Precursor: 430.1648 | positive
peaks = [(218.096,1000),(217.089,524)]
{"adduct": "[M+H]+", "candidate_formulas": "C26H23NO5 (-0.2 ppm), C15H28FN3O8S (-1.4 ppm), C14H27N3O12 (-4.5 ppm); 81 CHNOPSFCl formulas within 5 ppm", "formula": "C26H23NO5", "fragments": "218.096 C16H12N+, 217.089 C16H11N+", "smiles": "COc1cc(C(=O)OC(c2ccccc2)c2nccc3ccccc23)cc(OC)c1OC", "instrument": "Orbitrap ID-X", "collision_energy": "NCE 60"}
